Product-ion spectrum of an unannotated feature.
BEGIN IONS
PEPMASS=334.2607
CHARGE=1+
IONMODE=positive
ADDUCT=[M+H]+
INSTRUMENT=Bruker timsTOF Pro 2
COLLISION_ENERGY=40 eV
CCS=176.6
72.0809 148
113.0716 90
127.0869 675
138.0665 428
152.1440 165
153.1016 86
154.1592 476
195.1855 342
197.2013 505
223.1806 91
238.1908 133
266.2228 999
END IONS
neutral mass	333.2529
precursor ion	C18H32N5O+
fragments	266.2228 C15H28N3O+, 197.2013 C12H25N2+, 127.0869 C6H11N2O+
formula	C18H31N5O
rdbe	6
groups	tertiary amine; urea; imidazole
smiles	O=C(NCCn1ccnc1)N1CCCN(CC2CCCCC2)CC1
